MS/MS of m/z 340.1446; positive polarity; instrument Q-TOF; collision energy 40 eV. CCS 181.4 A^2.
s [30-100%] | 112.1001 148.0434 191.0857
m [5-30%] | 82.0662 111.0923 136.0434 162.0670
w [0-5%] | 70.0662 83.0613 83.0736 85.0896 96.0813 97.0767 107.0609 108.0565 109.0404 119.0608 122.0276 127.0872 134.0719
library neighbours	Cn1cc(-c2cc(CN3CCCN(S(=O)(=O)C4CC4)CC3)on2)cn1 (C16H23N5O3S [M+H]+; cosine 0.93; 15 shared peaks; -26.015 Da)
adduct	[M+H]+
candidate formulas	C14H21N5O3S (+2.4 ppm), C10H20F2N7O2P (-3.2 ppm), C14H24ClF2N3S (+7.6 ppm), C10H23ClN7O2P (+10.0 ppm); 51 CHNOPSFCl formulas within 10 ppm
formula	C14H21N5O3S
precursor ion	C14H22N5O3S+
groups	tertiary amine, sulfonamide, pyrazole
smiles	Cn1cc(-c2cc(CN3CCCN(S(C)(=O)=O)CC3)on2)cn1
